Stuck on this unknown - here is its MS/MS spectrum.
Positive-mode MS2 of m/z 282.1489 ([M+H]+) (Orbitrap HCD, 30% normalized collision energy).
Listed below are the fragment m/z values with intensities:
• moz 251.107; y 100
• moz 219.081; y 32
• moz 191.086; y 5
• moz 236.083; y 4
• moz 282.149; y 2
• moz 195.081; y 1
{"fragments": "251.107 C17H15O2+; 236.083 C16H12O2+; 219.081 C16H11O+; 191.086 C15H11+", "neutral_losses": "CH5N (methylamine) to 251.107", "formula": "C18H19NO2", "class": "Alkaloids and derivatives > Aporphines", "groups": "phenol, methoxy, tertiary amine, benzene ring", "name": "(-)-Lirinidine", "smiles": "COc1cc2c3c(c1O)-c1ccccc1CC3N(C)CC2"}
